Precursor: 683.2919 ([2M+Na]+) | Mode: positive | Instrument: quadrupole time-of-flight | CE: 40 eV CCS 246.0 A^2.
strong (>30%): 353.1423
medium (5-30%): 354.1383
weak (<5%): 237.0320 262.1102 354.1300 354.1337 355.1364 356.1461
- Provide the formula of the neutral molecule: C17H22N4OS
